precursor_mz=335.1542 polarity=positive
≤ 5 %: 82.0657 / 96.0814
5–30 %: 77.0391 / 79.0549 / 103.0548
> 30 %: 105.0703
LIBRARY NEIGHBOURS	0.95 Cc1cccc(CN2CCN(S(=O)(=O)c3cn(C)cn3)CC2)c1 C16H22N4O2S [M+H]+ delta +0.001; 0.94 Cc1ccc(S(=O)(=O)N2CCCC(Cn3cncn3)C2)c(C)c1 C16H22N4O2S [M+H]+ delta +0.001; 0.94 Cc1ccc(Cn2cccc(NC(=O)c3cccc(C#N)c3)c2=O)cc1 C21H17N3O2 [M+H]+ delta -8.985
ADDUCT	[M+H]+
FORMULA	C16H22N4O2S
FRAGMENTS	105.0703 C8H9+, 103.0548 C8H7+, 96.0814 C6H10N+, 82.0657 C5H8N+, 79.0549 C6H7+, 77.0391 C6H5+
GROUPS	sulfonamide, benzene ring, piperidine
SMILES	Cc1ccc(S(=O)(=O)N2CCCC(Cn3cncn3)C2)cc1C
INSTRUMENT	Bruker timsTOF Pro 2
COLLISION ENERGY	60 eV
CCS	178.6
